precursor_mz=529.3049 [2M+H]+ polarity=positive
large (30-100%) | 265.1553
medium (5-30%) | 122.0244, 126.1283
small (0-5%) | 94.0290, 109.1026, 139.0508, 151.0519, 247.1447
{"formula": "C14H20N2O3", "precursor_ion": "C28H41N4O6+", "fragments": "265.1553 C14H21N2O3+; 126.1283 C8H16N+; 122.0244 C6H4NO2+", "groups": "amide; alcohol; pyridine; piperidine", "name": "6-[3-ethyl-3-(hydroxymethyl)piperidine-1-carbonyl]-1,2-dihydropyridin-2-one", "smiles": "CCC1(CO)CCCN(C(=O)c2cccc(=O)[nH]2)C1", "instrument": "Bruker timsTOF Pro 2", "collision_energy": "stepped 20/40/60 eV", "ccs": "221.6"}
